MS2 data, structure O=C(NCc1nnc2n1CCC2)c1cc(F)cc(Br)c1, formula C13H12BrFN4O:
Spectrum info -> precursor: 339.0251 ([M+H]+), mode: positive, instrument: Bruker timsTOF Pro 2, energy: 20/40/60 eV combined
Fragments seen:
68.049; 33
82.040; 25
93.058; 50
94.022; 88
95.061; 21
110.072; 140
122.072; 851
172.940; 426
200.936; 598
339.026; 999
